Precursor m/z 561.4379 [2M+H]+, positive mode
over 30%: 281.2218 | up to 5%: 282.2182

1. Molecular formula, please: C16H28N2O2
2. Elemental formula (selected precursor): C32H57N4O4+
3. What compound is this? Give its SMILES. O=C(NCCC1CCCCC1)C1NCC12CCOCC2
4. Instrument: Bruker timsTOF Pro 2
5. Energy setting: 40 eV
6. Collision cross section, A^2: 247.5
